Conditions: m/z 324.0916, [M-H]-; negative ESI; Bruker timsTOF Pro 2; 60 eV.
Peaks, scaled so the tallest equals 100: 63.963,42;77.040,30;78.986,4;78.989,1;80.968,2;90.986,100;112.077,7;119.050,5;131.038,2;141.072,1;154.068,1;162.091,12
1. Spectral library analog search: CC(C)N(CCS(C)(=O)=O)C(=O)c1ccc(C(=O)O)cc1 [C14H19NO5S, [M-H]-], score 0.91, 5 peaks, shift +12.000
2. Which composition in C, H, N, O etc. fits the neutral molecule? C15H19NO5S
3. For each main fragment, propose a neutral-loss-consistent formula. 90.986 C2H3O2S-, 77.040 C6H5-, 63.963 O2S-
4. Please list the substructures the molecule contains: carboxylic acid; amide; sulfone; benzene ring
5. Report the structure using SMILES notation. CCCN(C(=O)c1cccc(C(=O)O)c1)C1CCS(=O)(=O)C1
6. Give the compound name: 3-[(1,1-dioxo-1lambda6-thiolan-3-yl)(propyl)carbamoyl]benzoic acid
